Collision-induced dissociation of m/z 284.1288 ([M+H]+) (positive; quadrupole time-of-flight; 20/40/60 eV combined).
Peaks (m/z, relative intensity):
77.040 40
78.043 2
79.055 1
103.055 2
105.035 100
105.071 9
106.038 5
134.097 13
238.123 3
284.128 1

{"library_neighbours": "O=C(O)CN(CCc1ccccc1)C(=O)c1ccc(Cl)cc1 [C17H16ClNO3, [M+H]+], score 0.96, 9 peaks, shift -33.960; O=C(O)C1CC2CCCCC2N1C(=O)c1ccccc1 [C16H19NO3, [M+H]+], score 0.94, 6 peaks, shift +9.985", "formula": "C17H17NO3", "diagnostic_ions": "105.035 = benzoyl, 77.040 = phenyl", "smiles": "O=C(O)CN(CCc1ccccc1)C(=O)c1ccccc1", "name": "2-[1-phenyl-N-(2-phenylethyl)formamido]acetic acid"}
